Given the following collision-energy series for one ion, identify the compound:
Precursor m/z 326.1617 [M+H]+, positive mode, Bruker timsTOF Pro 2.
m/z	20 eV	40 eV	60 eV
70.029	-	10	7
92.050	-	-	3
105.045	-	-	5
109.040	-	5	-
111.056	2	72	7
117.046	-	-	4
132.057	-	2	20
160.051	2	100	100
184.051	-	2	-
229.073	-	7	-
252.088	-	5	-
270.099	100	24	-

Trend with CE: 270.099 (C13H12N5O2+) dominant early, 160.051 (C8H6N3O+) dominant late.
- Interpreted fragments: 270.099 C13H12N5O2+; 160.051 C8H6N3O+; 132.057 C7H6N3+; 111.056 C5H7N2O+
- State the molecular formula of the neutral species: C17H19N5O2
- Which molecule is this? N-(1-tert-butyl-1H-1,3-benzodiazol-2-yl)-6-methoxypyrimidine-4-carboxamide
- Give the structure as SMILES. COc1cc(C(=O)Nc2nc3ccccc3n2C(C)(C)C)ncn1
